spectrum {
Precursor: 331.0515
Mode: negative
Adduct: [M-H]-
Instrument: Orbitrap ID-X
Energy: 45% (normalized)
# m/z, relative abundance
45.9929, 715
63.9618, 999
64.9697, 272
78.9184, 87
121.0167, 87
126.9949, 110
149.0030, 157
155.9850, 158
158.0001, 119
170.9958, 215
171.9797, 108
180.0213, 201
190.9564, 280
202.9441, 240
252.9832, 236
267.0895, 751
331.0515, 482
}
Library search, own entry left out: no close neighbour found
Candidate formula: C13H17ClN2O4S
Peak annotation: 64.9697 HO2S-, 63.9618 O2S-, 45.9929 NO2-
From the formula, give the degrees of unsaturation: 6
Translate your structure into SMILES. CC1CCC(NS(=O)(=O)c2ccc(Cl)c([N+](=O)[O-])c2)CC1
